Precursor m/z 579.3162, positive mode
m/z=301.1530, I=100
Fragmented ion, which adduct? [2M+Na]+. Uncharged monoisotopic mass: 278.1630. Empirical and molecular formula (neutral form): C15H22N2O3. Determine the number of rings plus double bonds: 6. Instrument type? Bruker timsTOF Pro 2. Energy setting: 40 eV. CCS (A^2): 240.0.
